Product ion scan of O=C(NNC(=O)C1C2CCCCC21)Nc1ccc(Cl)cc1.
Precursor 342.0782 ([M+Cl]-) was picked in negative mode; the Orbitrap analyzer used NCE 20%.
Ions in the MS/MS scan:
153.1026 76 C8H13N2O-
179.0819 26 C9H11N2O2-
191.0641 3
306.1007 100 C15H17ClN3O2-
